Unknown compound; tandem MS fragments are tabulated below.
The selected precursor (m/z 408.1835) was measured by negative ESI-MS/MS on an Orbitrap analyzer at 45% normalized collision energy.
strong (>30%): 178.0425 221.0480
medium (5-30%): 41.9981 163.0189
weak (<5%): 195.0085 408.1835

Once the [M-H]- adduct is accounted for, M = 408.1835 + 1.0073 = 409.1908 Da.
My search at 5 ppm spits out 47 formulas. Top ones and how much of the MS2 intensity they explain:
C22H24FN5O2 -1.5 ppm, 98%
C23H28N3O2P -2.8 ppm, 98%
C24H28ClN3O -3.2 ppm, 98%
C19H25F2N5O3 -4.3 ppm, 94%
C24H28ClN3O and C22H24FN5O2 tie on the fragments. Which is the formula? C24H28ClN3O (-3.2 ppm, RDBE 12).
My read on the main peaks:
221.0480 C11H10ClN2O-, loss of C13H17N
178.0425 C10H9ClN-, loss of C14H18N2O
41.9981 CNO-, loss of C23H27ClN2; cyanate
Possible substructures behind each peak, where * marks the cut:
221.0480 *NC(=O)c1[nH]c2ccc(Cl)cc2c1CC
178.0425 *c1[nH]c2ccc(Cl)cc2c1CC
Which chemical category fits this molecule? Piperidines / Phenylpiperidines
The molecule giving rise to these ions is CCc1c(C(=O)NCCc2ccc(N3CCCCC3)cc2)[nH]c2ccc(Cl)cc12 (C24H28ClN3O).
